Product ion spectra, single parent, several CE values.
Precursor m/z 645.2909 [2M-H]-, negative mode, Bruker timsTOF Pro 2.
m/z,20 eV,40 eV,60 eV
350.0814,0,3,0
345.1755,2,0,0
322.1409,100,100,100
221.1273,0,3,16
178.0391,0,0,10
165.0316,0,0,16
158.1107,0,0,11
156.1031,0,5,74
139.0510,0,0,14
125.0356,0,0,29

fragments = 322.1409 C15H20N3O5-, 165.0316 C7H5N2O3-, 156.1031 C8H14NO2-, 139.0510 C6H7N2O2-, 125.0356 C5H5N2O2-
formula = C15H21N3O5
smiles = n1(C)c(=O)ccn(CC(=O)N2CCCC(CCC(=O)O)C2)c1=O
